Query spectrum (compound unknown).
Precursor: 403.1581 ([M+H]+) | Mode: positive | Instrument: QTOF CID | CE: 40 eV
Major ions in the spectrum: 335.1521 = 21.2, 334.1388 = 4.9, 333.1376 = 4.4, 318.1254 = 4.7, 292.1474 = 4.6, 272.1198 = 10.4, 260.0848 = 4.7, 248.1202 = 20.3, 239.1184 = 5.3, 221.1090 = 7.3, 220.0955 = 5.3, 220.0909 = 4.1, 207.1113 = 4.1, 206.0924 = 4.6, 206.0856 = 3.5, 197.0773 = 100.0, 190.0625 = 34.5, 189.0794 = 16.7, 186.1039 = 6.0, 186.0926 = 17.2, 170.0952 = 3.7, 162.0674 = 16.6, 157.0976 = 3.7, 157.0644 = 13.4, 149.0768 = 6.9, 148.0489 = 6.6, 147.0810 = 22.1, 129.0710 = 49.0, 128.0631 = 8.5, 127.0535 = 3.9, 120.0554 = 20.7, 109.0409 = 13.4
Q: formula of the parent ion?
C20H21F2N4O3+
Suggest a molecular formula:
C20H20F2N4O3
Unsaturation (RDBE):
12
What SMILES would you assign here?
FC(F)Oc1ccc2c(c1)CCCC2NC(=O)c1nc(-c2cnn(C)c2)oc1C
